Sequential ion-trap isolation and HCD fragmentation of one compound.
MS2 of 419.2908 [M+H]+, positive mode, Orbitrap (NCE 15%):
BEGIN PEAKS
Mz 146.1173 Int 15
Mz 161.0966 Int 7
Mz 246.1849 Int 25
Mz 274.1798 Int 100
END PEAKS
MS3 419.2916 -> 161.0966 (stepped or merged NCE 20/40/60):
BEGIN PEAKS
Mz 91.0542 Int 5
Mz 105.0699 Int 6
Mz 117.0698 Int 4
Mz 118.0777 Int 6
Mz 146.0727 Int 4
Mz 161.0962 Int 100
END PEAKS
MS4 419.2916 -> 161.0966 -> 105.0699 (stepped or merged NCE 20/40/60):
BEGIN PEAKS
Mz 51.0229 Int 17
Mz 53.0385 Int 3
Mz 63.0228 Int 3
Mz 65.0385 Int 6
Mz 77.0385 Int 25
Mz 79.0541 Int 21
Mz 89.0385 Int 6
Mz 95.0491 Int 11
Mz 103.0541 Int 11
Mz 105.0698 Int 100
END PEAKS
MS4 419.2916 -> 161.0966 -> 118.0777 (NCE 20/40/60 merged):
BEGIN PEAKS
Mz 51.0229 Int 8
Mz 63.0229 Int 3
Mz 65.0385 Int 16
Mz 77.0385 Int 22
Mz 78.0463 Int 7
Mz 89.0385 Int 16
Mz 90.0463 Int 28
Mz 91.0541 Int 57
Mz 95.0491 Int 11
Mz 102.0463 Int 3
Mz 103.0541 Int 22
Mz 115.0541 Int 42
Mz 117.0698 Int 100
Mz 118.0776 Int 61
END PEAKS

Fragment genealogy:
C24H39N2O4+ -(C13H26N2O3)-> C11H13O+ -(C3H4O)-> C8H9+
C24H39N2O4+ -(C13H26N2O3)-> C11H13O+ -(C2H3O)-> C9H10+
Formula: C24H38N2O4
Smiles: COC(=O)C(CC(C)C)NC(=O)C(CC(C)C)NC(=O)c1ccc(C(C)(C)C)cc1
